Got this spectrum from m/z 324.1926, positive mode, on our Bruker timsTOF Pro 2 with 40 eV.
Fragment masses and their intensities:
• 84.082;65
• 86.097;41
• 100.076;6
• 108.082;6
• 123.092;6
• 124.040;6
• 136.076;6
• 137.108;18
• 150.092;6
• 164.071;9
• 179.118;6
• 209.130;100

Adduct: [M+H]+
Precursor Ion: C16H26N3O4+
Fragments: 209.130 C11H17N2O2+, 164.071 C9H10NO2+, 137.108 C8H13N2+, 124.040 C6H6NO2+, 123.092 C7H11N2+, 108.082 C7H10N+, 86.097 C5H12N+, 84.082 C5H10N+
Formula: C16H25N3O4
Rdbe: 6
Name: 3-methyl-1-(morpholin-4-yl)-2-[({4H,6H,7H-pyrano[3,4-d][1,2]oxazol-3-yl}methyl)amino]butan-1-one
Smiles: CC(C)C(NCc1noc2c1COCC2)C(=O)N1CCOCC1
